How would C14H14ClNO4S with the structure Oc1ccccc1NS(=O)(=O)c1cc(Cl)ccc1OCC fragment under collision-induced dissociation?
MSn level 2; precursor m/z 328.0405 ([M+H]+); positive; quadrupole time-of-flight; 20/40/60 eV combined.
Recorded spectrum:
80.050,10
108.045,6
109.053,100
